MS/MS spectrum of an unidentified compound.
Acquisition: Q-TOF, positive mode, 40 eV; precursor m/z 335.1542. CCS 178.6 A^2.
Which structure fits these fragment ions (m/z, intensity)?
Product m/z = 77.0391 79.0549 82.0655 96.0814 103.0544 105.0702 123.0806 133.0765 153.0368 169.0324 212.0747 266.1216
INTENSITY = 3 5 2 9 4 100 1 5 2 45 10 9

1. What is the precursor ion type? [M+H]+
2. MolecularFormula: C16H22N4O2S
3. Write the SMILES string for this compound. C1CC(Cn2cncn2)CN(S(=O)(=O)c2ccc(C)c(C)c2)C1
